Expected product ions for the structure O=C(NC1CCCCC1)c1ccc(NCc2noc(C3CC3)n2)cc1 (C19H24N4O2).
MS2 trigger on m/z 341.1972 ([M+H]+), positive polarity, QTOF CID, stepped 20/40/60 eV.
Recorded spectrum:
104.0498 : 12 C7H6N+ | 106.0655 : 27 C7H8N+ | 132.0448 : 45 C8H6NO+ | 148.0873 : 17 C8H10N3+ | 149.0714 : 99 C8H9N2O+ | 231.1498 : 87 C14H19N2O+ | 242.0928 : 37 C13H12N3O2+ | 341.1979 : 100 C19H25N4O2+
Ion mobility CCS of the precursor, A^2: 197.3
